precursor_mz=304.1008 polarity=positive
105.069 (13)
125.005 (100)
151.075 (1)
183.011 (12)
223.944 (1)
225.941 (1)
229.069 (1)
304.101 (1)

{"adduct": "[M+H]+", "formula": "C16H17NO3S", "fragments": "183.011 C8H7O3S+, 125.005 C6H5OS+, 105.069 C8H9+", "smiles": "Cc1cccc(CNC(=O)COC(=O)c2ccc(C)s2)c1", "instrument": "Orbitrap ID-X", "collision_energy": "NCE 15%"}
